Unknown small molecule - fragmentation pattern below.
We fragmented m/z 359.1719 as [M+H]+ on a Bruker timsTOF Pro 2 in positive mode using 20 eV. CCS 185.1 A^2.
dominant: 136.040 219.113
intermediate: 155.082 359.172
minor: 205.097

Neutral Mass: 358.1641
Fragments: 219.113 C12H15N2O2+; 155.082 C7H11N2O2+; 136.040 C7H6NO2+
Formula: C18H22N4O4
Rdbe: 10
Smiles: COc1ncccc1C(=O)N1CCCCC1c1nnc(C2CCCO2)o1
Name: 2-methoxy-3-(2-{5-[(2R)-oxolan-2-yl]-1,3,4-oxadiazol-2-yl}piperidine-1-carbonyl)pyridine
